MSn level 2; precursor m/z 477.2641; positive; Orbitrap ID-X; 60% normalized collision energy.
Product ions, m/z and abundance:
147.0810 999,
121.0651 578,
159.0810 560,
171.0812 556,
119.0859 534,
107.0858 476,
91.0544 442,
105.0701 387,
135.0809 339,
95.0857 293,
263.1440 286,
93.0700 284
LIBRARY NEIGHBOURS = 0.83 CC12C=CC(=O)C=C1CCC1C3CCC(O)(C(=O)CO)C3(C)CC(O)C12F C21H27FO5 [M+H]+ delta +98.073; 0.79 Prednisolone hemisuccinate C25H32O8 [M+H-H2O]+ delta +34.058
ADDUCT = [M+H]+
CANDIDATE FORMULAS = C31H40S2 (-0.7 ppm), C27H37FO6 (-1.2 ppm), C18H43Cl2N6O2P (+1.3 ppm), C20H42FO9P (+3.7 ppm), C21H35F3N6OS (+4.8 ppm); 81 CHNOPSFCl formulas within 5 ppm
FORMULA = C27H37FO6
FRAGMENTS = 147.0810 C10H11O+; 135.0809 C9H11O+; 121.0651 C8H9O+; 119.0859 C9H11+; 107.0858 C8H11+; 105.0701 C8H9+; 95.0857 C7H11+; 91.0544 C7H7+
CLASS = Steroids and steroid derivatives / Hydroxysteroids
SMILES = CCCCC(=O)OC1(C(=O)CO)C(C)CC2C3CCC4=CC(=O)C=CC4(C)C3(F)C(O)CC21C
NAME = Betamethasone valerate
